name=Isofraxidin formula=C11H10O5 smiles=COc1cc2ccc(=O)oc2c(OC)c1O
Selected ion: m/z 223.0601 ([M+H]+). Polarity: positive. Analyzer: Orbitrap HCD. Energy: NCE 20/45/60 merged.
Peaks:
# +++, above 30% of base peak
162.031 [C9H6O3+] / 223.061 [C11H11O5+]
# ++, 5-30%
78.046 / 105.034 / 106.041 / 107.049 / 134.036 [C8H6O2+] / 135.044 [C8H7O2+] / 179.034 [C9H7O4+] / 190.026 [C10H6O4+] / 207.029 [C10H7O5+] / 208.037 [C10H8O5+]
